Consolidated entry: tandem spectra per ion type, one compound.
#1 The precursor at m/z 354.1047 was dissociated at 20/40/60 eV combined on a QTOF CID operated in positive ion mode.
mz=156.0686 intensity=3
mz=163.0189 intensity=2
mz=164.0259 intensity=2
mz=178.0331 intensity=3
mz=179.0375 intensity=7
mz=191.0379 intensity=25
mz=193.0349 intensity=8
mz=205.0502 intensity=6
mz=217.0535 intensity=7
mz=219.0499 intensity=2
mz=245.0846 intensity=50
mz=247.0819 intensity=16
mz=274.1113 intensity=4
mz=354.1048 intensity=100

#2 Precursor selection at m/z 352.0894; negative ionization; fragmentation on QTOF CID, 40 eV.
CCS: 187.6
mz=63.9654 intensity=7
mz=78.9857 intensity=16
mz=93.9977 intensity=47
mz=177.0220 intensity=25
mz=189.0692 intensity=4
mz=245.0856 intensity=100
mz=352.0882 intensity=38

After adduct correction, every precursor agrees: 353.0974 from 354.1047 as [M+H]+, 353.0967 from 352.0894 as [M-H]-.
1. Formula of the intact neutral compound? C16H20ClN3O2S
2. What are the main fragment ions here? from the [M-H]- precursor, 245.0856 C14H14ClN2-; 177.0220 C9H6ClN2-; 93.9977 CH4NO2S-; 78.9857 CH3O2S-
3. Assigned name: N-{[1-(6-chloroquinolin-4-yl)piperidin-3-yl]methyl}methanesulfonamide
4. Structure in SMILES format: CS(=O)(=O)NCC1CCCN(c2ccnc3ccc(Cl)cc23)C1
